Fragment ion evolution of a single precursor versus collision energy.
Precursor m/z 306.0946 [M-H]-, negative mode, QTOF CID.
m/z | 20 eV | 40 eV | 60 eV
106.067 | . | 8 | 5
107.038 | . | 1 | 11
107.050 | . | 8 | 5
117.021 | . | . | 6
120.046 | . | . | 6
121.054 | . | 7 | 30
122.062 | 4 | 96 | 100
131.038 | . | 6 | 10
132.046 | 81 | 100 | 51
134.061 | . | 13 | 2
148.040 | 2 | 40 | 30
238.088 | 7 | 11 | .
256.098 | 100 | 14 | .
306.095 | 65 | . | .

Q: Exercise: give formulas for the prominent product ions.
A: 256.098 C15H14NO3-; 148.040 C8H6NO2-; 134.061 C8H8NO-; 132.046 C8H6NO-; 121.054 C7H7NO-
Q: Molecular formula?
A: C16H15F2NO3
Q: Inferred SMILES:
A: Cc1cccc(OC(F)F)c1NC(=O)C1CC1c1ccco1
